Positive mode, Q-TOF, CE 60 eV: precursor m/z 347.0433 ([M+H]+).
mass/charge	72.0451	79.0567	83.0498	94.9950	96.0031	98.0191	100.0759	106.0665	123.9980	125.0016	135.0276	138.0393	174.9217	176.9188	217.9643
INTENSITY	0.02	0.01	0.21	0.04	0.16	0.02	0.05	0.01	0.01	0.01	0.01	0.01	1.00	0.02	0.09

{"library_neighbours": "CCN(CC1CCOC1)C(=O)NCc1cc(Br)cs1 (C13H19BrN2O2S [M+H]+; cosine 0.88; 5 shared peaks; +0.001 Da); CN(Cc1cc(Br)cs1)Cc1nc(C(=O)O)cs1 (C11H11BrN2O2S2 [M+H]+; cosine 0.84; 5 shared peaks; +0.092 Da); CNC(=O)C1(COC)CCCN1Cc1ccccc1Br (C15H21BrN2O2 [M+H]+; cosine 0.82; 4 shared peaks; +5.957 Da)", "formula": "C13H19BrN2O2S", "fragments": "217.9643 C7H9BrNS+, 174.9217 C5H4BrS+, 83.0498 C5H7O+", "groups": "amide, tertiary amine, thiophene, aryl bromide", "smiles": "CN(C)C(C(=O)NCC1CCCO1)c1cc(Br)cs1"}
